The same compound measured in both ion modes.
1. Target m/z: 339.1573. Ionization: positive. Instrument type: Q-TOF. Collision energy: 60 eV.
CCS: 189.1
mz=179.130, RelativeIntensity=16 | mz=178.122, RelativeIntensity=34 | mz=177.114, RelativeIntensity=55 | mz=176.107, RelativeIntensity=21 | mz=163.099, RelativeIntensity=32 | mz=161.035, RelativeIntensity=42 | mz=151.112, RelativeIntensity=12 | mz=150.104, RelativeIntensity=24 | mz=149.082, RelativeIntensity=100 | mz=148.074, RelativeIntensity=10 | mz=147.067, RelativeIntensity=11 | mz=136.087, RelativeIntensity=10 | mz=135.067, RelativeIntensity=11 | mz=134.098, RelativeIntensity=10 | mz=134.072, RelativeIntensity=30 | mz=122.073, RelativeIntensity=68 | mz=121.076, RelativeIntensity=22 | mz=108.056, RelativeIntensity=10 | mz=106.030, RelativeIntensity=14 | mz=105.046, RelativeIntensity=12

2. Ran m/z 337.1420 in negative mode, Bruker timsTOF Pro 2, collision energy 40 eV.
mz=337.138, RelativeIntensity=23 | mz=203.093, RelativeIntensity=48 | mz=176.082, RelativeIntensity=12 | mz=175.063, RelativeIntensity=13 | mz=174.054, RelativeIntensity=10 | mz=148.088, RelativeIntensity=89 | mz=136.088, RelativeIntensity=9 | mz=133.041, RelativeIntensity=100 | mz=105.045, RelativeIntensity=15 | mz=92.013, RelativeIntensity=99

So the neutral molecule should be 338.1500 from 339.1573 as [M+H]+, 338.1493 from 337.1420 as [M-H]-.
Formula	C17H18N6O2
Fragments	from the [M-H]- precursor, 203.093 C10H11N4O-, 175.063 C8H7N4O-, 148.088 C8H10N3-, 133.041 C7H5N2O-, 105.045 C6H5N2-
Smiles	CCNc1cc2c(nn1)CCN(C(=O)c1cc(-c3ccco3)[nH]n1)C2
Name	N-ethyl-6-[5-(furan-2-yl)-1H-pyrazole-3-carbonyl]-5H,6H,7H,8H-pyrido[4,3-c]pyridazin-3-amine
